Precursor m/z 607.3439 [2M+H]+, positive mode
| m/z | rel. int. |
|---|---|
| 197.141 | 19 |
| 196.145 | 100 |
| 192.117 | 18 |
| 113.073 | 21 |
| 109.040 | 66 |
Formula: C15H21N5O2
Fragments: 196.145 C10H18N3O+; 113.073 C5H9N2O+; 109.040 C5H5N2O+
Name: N-[(1S,2R)-2-[(1-ethyl-1H-pyrazol-4-yl)oxy]cyclopentyl]-5-methyl-1H-pyrazole-4-carboxamide
Smiles: CCn1cc(OC2CCCC2NC(=O)c2cn[nH]c2C)cn1
Instrument: Bruker timsTOF Pro 2
Collision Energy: 60 eV
Ccs: 239.7
